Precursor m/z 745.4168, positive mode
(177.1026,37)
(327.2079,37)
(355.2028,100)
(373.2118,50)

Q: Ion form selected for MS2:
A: [2M+H]+
Q: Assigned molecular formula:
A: C21H28N2O4
Q: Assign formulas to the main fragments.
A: 373.2118 C21H29N2O4+, 355.2028 C21H27N2O3+, 327.2079 C20H27N2O2+
Q: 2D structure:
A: CC(CC(=O)O)(C(=O)Nc1ccc(N2CCCC2=O)cc1)C1CCCCC1
Q: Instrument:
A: Bruker timsTOF Pro 2
Q: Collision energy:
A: 40 eV
Q: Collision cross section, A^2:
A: 278.8
